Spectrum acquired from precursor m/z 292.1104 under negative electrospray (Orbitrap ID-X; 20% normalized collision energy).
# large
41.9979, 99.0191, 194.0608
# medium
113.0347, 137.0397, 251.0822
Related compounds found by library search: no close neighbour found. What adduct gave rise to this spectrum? [M-H]-. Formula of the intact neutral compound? C14H16FN3O3. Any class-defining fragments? 41.9979 = cyanate. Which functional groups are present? alcohol, urea, benzene ring, aryl fluoride. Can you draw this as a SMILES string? Cc1nocc1NC(=O)NCC(C)(O)c1ccc(F)cc1.
